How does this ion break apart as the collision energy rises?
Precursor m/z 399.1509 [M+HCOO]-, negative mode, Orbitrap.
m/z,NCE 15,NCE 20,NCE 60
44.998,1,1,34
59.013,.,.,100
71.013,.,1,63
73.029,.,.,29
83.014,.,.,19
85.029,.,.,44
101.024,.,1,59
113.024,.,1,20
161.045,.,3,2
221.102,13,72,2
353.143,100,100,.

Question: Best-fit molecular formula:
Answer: C14H26O10
Question: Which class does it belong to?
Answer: Carbohydrates and carbohydrate conjugates
Question: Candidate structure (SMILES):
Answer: CCCOC1OC(CO)C(O)C(O)C1OC1OCC(O)C(O)C1O
